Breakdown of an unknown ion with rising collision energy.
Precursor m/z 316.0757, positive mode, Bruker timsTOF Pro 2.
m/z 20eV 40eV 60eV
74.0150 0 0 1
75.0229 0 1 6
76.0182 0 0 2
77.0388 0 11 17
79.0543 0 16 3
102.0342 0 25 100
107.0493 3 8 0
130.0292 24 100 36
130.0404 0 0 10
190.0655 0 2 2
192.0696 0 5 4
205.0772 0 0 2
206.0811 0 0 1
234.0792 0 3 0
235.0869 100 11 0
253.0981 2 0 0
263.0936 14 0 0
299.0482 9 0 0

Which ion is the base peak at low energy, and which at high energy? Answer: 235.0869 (C15H11N2O+) and 102.0342 (C7H4N+), respectively.
1. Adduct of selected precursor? [M+H]+
2. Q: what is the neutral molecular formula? C15H13N3O3S
3. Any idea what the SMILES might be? Cc1ccc(NC(=O)c2cccc(C#N)c2)cc1S(N)(=O)=O
